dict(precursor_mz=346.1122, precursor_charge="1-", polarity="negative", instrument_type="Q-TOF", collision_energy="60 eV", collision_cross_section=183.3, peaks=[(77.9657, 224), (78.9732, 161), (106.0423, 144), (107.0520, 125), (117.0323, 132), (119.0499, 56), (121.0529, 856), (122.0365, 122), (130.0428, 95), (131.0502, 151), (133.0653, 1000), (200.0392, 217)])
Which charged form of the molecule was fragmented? [M-H]-. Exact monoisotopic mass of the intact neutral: 347.1191. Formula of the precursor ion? C18H20NO4S-. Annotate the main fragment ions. 200.0392 C8H10NO3S-, 133.0653 C9H9O-, 131.0502 C9H7O-, 130.0428 C9H6O-, 119.0499 C8H7O-, 106.0423 C7H6O-, 78.9732 HNO2S-, 77.9657 NO2S-. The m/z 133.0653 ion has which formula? C9H9O-. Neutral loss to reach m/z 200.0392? C10H10O. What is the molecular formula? C18H21NO4S. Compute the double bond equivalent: 9. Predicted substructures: methoxy, sulfonamide, benzene ring. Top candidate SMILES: COc1ccc(C)cc1S(=O)(=O)NCC1CCOc2ccccc21.
